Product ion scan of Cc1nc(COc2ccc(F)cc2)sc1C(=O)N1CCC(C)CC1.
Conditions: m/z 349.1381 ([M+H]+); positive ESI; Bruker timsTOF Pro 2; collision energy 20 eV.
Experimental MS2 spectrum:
349.139 92 C18H22FN2O2S+
238.114 100
237.106 93
209.112 18
112.022 9 C5H6NS+
98.097 11 C6H12N+
